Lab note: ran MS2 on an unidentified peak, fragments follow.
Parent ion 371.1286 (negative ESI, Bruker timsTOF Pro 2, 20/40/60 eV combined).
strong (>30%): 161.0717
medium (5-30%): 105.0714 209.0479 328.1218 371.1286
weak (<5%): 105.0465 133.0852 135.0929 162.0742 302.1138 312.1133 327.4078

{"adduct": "[M-H]-", "formula": "C19H21ClN4O2", "smiles": "O=C1NCCN(C(=O)Cc2n[nH]c3c2CCCC3)C1c1ccccc1Cl"}
